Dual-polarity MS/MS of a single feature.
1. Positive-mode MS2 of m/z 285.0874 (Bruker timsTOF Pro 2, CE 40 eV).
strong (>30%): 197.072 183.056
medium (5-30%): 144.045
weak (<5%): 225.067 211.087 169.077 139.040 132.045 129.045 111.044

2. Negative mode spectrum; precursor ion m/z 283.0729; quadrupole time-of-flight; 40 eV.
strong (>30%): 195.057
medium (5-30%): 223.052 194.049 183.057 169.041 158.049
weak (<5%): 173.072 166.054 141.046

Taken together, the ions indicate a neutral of 284.0801 from 285.0874 as [M+H]+, 284.0802 from 283.0729 as [M-H]-.
Neutral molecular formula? C15H12N2O4. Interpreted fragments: from the [M+H]+ precursor, 225.067 C13H9N2O2+; 197.072 C12H9N2O+; 144.045 C9H6NO+; 139.040 C7H7O3+; 111.044 C6H7O2+. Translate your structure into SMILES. COC(=O)c1ccc(Cc2nc3ccccc3c(=O)[nH]2)o1.
